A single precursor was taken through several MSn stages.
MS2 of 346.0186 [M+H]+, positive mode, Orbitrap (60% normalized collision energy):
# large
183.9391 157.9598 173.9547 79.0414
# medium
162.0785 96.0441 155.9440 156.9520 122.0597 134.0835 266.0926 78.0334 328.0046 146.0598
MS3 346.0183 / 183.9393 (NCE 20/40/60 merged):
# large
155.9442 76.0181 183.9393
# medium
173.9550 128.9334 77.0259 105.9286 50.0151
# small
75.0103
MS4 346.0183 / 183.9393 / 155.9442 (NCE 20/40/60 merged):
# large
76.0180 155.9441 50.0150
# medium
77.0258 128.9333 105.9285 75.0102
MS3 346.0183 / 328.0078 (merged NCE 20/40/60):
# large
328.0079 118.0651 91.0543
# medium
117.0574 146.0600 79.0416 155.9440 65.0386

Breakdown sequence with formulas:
C15H13BrN3O2+, minus C9H10N2O gives C6H3BrNO+, minus CO gives C5H3BrN+
C15H13BrN3O2+, minus H2O gives C15H11BrN3O+
FORMULA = C15H12BrN3O2
SMILES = c1c(Br)cncc1C(=O)Nc1ccc2c(c1)CCC(=O)N2
NAME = 5-BROMO-N-(2-OXO-1,2,3,4-TETRAHYDROQUINOLIN-6-YL)PYRIDINE-3-CARBOXAMIDE
